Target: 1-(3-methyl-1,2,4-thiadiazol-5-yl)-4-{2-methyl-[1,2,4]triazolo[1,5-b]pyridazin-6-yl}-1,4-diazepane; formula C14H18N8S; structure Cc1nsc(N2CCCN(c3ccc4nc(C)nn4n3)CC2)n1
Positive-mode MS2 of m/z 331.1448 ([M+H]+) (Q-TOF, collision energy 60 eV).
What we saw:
| m/z | rel. int. | ion |
|---|---|---|
| 80.049 | 11 | C5H6N+ |
| 93.045 | 11 |  |
| 101.017 | 11 | C3H5N2S+ |
| 106.052 | 10 |  |
| 113.017 | 15 | C4H5N2S+ |
| 121.076 | 10 |  |
| 128.028 | 14 | C4H6N3S+ |
| 134.059 | 15 | C6H6N4+ |
| 135.067 | 83 | C6H7N4+ |
| 160.062 | 20 | C7H6N5+ |
| 162.078 | 100 | C7H8N5+ |
| 176.093 | 15 | C8H10N5+ |
| 188.093 | 16 | C9H10N5+ |
| 190.110 | 12 | C9H12N5+ |
| 258.146 | 15 |  |
Collision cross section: 169.8
